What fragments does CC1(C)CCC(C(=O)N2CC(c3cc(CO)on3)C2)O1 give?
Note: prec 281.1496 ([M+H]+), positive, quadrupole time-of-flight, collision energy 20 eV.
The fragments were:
intense (over 30%): 99.081 155.082 281.149
moderate (5 to 30%): 81.070 109.065 263.139
faint (up to 5%): 79.054 181.062
